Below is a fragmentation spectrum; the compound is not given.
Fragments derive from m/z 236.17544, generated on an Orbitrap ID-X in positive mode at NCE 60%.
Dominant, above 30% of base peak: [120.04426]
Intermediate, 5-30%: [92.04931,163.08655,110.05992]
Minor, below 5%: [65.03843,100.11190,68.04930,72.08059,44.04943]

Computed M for [M+H]+: 236.17544 - 1.0073 = 235.1682
There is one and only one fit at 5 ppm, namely C13H21N3O (error -1.3 ppm, RDBE 5).
Proposed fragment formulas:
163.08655 C9H11N2O+, loss of diethylamine (C4H11N)
120.04426 C7H6NO+, loss of C6H16N2
110.05992 C6H8NO+, loss of C7H14N2
92.04931 C6H6N+, loss of C7H16N2O
65.03843 C5H5+, loss of C8H17N3O
Fragments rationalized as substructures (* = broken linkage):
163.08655 *CCNC(=O)c1ccc(N)cc1
120.04426 *C(=O)c1ccc(N)cc1
92.04931 *c1ccc(N)cc1
Top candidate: Procainamide, C13H21N3O, SMILES CCN(CC)CCNC(=O)c1ccc(N)cc1
